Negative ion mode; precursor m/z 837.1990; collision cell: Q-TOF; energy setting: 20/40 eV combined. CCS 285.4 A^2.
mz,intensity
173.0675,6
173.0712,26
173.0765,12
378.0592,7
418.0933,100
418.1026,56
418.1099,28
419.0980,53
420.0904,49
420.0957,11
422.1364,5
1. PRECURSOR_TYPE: [2M-H]-
2. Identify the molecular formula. C23H18ClN3O3
3. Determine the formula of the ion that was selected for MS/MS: C46H35Cl2N6O6-
4. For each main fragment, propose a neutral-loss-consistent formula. 173.0712 C10H9N2O-
5. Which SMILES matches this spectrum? Cn1nc(CC(=O)Nc2ccc(Oc3ccccc3Cl)cc2)c2ccccc2c1=O
